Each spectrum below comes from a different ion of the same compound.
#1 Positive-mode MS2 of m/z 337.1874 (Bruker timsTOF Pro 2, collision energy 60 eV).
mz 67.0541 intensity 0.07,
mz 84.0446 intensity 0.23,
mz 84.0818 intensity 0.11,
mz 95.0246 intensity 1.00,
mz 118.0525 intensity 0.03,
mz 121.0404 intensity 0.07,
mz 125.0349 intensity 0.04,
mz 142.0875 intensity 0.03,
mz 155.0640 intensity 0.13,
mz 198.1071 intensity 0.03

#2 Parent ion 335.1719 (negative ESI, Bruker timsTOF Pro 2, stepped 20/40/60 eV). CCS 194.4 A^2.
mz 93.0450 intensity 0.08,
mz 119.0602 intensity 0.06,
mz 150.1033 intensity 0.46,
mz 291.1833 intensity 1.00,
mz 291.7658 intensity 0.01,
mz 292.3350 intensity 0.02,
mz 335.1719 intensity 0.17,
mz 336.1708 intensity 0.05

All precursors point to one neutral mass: 336.1801 from 337.1874 as [M+H]+; 336.1792 from 335.1719 as [M-H]-.
Question: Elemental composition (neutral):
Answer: C16H24N4O4
Question: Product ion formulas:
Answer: from the [M-H]- precursor, 291.1833 C15H23N4O2-, 150.1033 C8H12N3-, 119.0602 C7H7N2-, 93.0450 C5H5N2-
Question: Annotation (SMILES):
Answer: CC1CN(C(=O)N2CCC(n3ccc(C(=O)O)n3)CC2)CC(C)O1
